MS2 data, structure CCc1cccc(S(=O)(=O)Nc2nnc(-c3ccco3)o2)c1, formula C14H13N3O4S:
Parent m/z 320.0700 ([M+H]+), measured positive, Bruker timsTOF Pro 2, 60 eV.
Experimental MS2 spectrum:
77.039 100 C6H5+, 79.055 68 C6H7+, 103.055 60 C8H7+, 105.070 36 C8H9+, 108.032 5 C5H4N2O+, 96.022 4, 95.013 3
CCS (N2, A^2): 172.6
